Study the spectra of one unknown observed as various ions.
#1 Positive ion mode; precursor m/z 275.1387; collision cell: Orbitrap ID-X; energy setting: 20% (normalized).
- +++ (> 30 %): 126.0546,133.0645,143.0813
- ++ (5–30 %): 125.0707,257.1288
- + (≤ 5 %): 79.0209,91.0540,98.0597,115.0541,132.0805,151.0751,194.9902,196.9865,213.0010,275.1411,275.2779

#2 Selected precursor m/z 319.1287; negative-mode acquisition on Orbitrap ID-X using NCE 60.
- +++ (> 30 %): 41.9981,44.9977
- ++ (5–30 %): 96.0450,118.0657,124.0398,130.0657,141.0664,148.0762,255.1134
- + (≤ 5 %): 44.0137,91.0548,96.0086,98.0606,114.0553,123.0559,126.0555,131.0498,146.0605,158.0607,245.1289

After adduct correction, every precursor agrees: 274.1314 from 275.1387 as [M+H]+, 274.1305 from 319.1287 as [M+HCOO]-.
Give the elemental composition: C15H18N2O3
Main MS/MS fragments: from the [M+H]+ precursor, 257.1288 C15H17N2O2+; 143.0813 C6H11N2O2+; 133.0645 C9H9O+; 126.0546 C6H8NO2+; 125.0707 C6H9N2O+
Canonical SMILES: O=C1CC(C(=O)NC2c3ccccc3CC2O)CCN1
